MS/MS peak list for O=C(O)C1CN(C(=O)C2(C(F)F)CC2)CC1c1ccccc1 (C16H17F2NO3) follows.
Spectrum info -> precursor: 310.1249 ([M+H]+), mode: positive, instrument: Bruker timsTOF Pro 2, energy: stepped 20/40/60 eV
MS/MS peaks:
mz,intensity,formula
71.0292,38,C4H4F+
91.0355,66,C4H5F2+
99.0243,13,C5H4FO+
101.0396,6,C5H6FO+
115.0537,6,C9H7+
116.0531,8,
117.0704,7,C9H9+
119.0307,95,C5H5F2O+
127.0543,11,C10H7+
129.0701,33,C10H9+
145.0654,8,
148.0579,6,C6H8F2NO+
157.0648,10,C11H9O+
174.0924,9,C8H13FNO2+
264.1197,8,C15H16F2NO+
272.1085,66,C16H15FNO2+
290.1191,56,C16H17FNO3+
292.1153,27,C16H16F2NO2+
310.1254,100,C16H18F2NO3+
